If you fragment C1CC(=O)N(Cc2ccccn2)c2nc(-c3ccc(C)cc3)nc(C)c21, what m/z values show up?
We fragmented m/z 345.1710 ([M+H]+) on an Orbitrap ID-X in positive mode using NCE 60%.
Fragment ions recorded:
TALL at m/z 110.060	252.113 [C15H14N3O+].
MEDIUM at m/z 65.038	92.049 [C6H6N+]	224.118 [C14H14N3+]	303.160 [C19H19N4+]	345.171 [C21H21N4O+].
SHORT at m/z 253.121 [C15H15N3O+].
